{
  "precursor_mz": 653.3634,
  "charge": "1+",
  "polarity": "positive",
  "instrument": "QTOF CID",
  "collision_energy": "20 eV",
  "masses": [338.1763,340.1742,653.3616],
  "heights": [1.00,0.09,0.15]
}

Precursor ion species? [2M+Na]+. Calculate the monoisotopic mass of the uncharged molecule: 315.1868. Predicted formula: C16H29NO3S. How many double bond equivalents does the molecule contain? 3.
